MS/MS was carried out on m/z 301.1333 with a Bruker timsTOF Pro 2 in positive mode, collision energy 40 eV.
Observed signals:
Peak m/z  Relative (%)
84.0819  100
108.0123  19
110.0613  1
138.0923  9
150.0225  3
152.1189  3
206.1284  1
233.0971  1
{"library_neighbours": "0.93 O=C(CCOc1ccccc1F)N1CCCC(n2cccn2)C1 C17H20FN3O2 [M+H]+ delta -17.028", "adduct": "[M+H]+", "candidate_formulas": "C12H20N4O3S (+1.4 ppm), C11H22ClFN2O4 (+2.7 ppm), C11H24O7S (+5.8 ppm); 37 CHNOPSFCl formulas within 10 ppm", "formula": "C12H20N4O3S", "fragments": "138.0923 C8H12NO+; 108.0123 C2H6NO2S+; 84.0819 C5H10N+", "smiles": "CS(=O)(=O)NCCC(=O)N1CCCC(n2cccn2)C1", "name": "N-{3-oxo-3-[3-(1H-pyrazol-1-yl)piperidin-1-yl]propyl}methanesulfonamide"}
